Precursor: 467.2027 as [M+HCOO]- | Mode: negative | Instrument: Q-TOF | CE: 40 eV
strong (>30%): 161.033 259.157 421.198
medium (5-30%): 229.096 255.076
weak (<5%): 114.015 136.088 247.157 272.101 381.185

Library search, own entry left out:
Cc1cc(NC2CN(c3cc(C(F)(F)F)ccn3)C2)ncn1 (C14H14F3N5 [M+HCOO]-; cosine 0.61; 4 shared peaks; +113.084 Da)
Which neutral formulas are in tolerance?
C22H28F6O (+0.1 ppm), C20H25F3N6O (+0.7 ppm), C20H36FO4PS (-2.6 ppm), C16H27N10O2P (-2.6 ppm), C16H31ClF4N4O2 (-6.3 ppm); 121 CHNOPSFCl formulas within 10 ppm
Formula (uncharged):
C20H25F3N6O
Structure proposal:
n1cc(C(F)(F)F)ccc1N1CCC(C(=O)NCc2nnc3n2CCCCC3)CC1
